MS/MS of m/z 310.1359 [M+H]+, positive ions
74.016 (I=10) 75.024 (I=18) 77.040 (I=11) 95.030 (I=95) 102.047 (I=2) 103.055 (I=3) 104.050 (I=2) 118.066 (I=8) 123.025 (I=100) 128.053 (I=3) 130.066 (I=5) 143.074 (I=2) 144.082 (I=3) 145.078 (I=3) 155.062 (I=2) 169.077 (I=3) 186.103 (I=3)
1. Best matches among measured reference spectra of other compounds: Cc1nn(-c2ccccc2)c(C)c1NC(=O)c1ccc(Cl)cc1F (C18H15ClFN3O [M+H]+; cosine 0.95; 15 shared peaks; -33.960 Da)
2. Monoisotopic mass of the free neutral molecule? 309.1277
3. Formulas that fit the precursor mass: C20H20ClN (+0.6 ppm), C10H18ClF2N7 (+1.9 ppm), C10H23N5O2S2 (-2.2 ppm), C18H16FN3O (+2.9 ppm); 33 CHNOPSFCl formulas within 10 ppm
4. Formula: C18H16FN3O
5. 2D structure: c1cccc(-n2nc(C)c(NC(=O)c3ccccc3F)c2C)c1
6. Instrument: Bruker timsTOF Pro 2
7. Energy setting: 60 eV
8. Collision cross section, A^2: 175.3
